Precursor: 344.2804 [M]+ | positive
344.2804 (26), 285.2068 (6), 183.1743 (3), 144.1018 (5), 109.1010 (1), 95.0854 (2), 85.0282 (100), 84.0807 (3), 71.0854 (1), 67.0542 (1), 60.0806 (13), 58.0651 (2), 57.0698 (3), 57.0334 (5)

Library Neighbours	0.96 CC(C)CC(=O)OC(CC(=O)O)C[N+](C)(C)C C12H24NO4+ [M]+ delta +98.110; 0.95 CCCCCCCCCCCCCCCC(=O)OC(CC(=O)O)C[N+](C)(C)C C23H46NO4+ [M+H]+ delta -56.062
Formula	C19H38NO4+
Diagnostic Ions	85.0282 = acylcarnitine marker, 60.0806 = protonated trimethylamine, 57.0698 = butyl cation
Np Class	Fatty acids; Fatty esters
Smiles	CCCCCCCCCCCC(=O)OC(CC(=O)O)C[N+](C)(C)C
Name	Lauroylcarnitine
Main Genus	Homo
Instrument	Orbitrap ID-X, MSn scans merged into one pseudo-MS2
Collision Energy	stepped or merged NCE 20/30/40/60
